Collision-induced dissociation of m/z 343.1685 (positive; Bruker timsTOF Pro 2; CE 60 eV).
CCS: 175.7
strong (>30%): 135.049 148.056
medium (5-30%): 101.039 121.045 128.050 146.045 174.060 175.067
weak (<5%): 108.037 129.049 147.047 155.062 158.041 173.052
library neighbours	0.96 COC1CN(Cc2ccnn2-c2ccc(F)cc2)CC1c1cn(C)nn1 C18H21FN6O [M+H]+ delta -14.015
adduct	[M+H]+
neutral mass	342.1604
formula	C17H19FN6O
smiles	n1ccc(CN2CC(OC)C(c3c[nH]nn3)C2)n1-c1ccc(F)cc1
